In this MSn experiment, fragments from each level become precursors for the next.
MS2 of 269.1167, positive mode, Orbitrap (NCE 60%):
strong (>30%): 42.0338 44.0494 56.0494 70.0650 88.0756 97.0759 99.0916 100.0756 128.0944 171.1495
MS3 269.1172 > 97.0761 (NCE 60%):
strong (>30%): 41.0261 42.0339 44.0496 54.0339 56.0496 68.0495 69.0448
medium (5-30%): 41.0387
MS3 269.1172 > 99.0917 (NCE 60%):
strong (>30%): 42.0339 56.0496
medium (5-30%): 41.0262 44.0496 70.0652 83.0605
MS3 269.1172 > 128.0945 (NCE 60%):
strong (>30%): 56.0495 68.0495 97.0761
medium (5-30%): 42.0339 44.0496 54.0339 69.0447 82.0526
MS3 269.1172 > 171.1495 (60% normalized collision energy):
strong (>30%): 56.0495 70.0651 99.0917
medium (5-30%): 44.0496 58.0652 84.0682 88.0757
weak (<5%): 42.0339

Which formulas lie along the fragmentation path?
C9H21N2O5S+ -(C4H12O5S)-> C5H9N2+
C9H21N2O5S+ -(C4H10O5S)-> C5H11N2+
C9H21N2O5S+ -(C3H9O4S)-> C6H12N2O+
C9H21N2O5S+ -(H2O4S)-> C9H19N2O+
Adduct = [M+H]+
Formula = C9H20N2O5S
Class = Diazinanes / Piperazines
Smiles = O=S(=O)(O)CC(O)CN1CCN(CCO)CC1
Name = HEPPSO
